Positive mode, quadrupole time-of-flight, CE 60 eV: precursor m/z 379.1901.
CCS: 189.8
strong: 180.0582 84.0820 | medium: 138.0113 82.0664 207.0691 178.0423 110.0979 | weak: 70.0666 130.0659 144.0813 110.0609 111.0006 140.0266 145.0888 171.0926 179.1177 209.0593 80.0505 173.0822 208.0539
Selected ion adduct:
[M+H]+
Monoisotopic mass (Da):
378.1823
Key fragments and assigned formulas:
207.0691 C11H12ClN2+; 180.0582 C10H11ClN+; 178.0423 C10H9ClN+; 138.0113 C7H5ClN+; 110.0979 C7H12N+; 84.0820 C5H10N+; 82.0664 C5H8N+; 70.0666 C4H8N+
To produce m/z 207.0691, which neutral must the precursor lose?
C8H16N2O2
Formula:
C19H27ClN4O2
Double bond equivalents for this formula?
8
Substructures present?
lactam, secondary amine, urea, benzene ring, piperidine, aryl chloride
Structure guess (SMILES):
CCNC(=O)N1CCC(NC2CCCN(c3ccccc3Cl)C2=O)CC1
